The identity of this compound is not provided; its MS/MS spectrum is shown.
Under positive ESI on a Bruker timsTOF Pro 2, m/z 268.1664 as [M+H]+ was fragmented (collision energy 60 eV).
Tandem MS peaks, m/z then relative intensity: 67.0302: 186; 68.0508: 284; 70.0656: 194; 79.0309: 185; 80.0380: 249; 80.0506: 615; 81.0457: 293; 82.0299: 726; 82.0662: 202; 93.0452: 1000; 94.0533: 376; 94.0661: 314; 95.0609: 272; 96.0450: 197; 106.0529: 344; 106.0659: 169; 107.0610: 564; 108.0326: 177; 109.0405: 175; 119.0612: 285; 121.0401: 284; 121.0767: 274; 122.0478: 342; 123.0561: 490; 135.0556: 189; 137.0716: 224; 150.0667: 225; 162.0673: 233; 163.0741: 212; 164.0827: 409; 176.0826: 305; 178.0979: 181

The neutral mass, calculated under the [M+H]+ assumption, is 268.1664 - 1.0073 = 267.1591 Da.
10 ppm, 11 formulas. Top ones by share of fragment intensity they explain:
C10H22FN3O4 -1.2 ppm, 19%
C13H21N3O3 +3.1 ppm, 93%
C11H18FN7 -6.2 ppm, 81%
C7H22N7O2P +7.0 ppm, 36%
C13H21F4N -7.1 ppm, 22%
No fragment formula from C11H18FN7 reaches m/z 123.0561, yet C13H21N3O3 explains it as C6H7N2O+.
Note: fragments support C13H21N3O3 best. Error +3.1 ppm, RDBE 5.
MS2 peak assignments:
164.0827 C8H10N3O+, loss of C5H12O2
123.0561 C6H7N2O+, loss of C7H15NO2
122.0478 C6H6N2O+, loss of C7H16NO2
107.0610 C6H7N2+, loss of C7H15NO3
106.0529 C6H6N2+, loss of C7H16NO3
94.0661 C6H8N+, loss of C7H14N2O3
94.0533 C5H6N2+, loss of C8H16NO3
93.0452 C5H5N2+, loss of C8H17NO3
80.0506 C5H6N+, loss of C8H16N2O3
ID: c1(N2CCCOC(C)C2)cc(OC)nc(COC)n1  FORMULA: C13H21N3O3
Any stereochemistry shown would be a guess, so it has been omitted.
